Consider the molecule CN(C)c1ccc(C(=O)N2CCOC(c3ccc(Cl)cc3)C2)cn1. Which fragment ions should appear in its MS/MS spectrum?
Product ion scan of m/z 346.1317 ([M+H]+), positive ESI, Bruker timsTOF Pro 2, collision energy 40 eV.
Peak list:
{"msms": [[106.030, 5], [108.045, 6], [121.077, 8], [123.092, 5], [124.076, 4], [135.056, 30], [149.072, 10], [151.087, 100], [346.132, 57]]}
CCS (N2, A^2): 182.1
